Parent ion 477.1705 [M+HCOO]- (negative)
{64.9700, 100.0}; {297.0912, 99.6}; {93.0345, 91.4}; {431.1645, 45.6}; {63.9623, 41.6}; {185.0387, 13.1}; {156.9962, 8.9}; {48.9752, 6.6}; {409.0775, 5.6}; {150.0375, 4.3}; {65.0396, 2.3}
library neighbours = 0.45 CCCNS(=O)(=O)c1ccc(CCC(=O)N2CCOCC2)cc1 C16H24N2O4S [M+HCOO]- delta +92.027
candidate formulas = C22H28N2O5S (+0.9 ppm), C16H26F5N4O2P (+2.2 ppm), C20H25FN6O2S (-4.8 ppm); 88 CHNOPSFCl formulas within 5 ppm
formula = C22H28N2O5S
groups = methoxy, sulfonamide, carbamate, benzene ring, piperidine
smiles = COc1ccc(CCS(=O)(=O)NCC2CCN(C(=O)Oc3ccccc3)CC2)cc1
instrument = Orbitrap ID-X, MSn scans merged into one pseudo-MS2
collision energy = stepped or merged NCE 15/20/40/60
